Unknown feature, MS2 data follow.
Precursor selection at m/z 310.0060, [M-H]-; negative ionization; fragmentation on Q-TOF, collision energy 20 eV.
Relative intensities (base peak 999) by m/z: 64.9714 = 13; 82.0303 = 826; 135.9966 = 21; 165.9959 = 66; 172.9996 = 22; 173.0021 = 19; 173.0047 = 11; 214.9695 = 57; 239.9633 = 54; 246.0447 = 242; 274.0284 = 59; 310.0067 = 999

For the [M-H]- case the neutral comes to 310.0060 + 1.0073 = 311.0133 Da.
Within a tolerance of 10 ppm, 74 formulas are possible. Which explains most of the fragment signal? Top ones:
C12H10ClN3O3S +0.4 ppm, 100%
C11H10N3O4PS +1.0 ppm, 96%
C8H14ClF3NO2PS +3.0 ppm, 99%
C10H9N5O3S2 -4.5 ppm, 96%
Of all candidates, C12H10ClN3O3S explains the product ions best (+0.4 ppm, RDBE 9).
Major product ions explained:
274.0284 C12H8N3O3S-, loss of hydrogen chloride (ClH)
214.9695 C7H4ClN2O2S-, loss of C5H5NO
165.9959 C7H4NO2S-, loss of C5H5ClN2O
82.0303 C4H4NO-, loss of C8H5ClN2O2S
Pretty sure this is Cc1cnc(CNS(=O)(=O)c2ccc(C#N)cc2Cl)o1 - formula checks out as C12H10ClN3O3S.
